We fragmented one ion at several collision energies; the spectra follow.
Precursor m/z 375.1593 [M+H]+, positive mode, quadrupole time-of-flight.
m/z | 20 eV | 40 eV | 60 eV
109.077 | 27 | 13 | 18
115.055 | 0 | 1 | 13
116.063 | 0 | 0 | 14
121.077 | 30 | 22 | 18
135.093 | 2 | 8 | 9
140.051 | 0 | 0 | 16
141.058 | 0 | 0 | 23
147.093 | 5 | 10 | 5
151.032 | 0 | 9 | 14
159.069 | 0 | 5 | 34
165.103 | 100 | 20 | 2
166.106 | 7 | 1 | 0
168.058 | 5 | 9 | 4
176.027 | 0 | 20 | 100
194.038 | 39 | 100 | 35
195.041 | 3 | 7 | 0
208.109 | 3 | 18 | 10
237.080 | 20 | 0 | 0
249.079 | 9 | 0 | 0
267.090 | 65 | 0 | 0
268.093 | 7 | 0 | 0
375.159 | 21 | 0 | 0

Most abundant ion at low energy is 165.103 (C9H13N2O+); at high energy it is 176.027 (C10H7ClN+).
Q: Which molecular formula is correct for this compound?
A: C19H23ClN4O2
Q: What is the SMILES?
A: Cn1nccc1C1CC(NC(=O)N2CCc3cccc(Cl)c3C2)CCO1
